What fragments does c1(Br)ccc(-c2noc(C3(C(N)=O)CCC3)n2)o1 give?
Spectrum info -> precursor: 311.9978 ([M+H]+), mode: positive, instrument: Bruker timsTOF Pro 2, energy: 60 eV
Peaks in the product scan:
70.0648	17
79.0291	50
80.0499	57
98.0605	100
104.0499	3
143.0471	17
184.9356	15
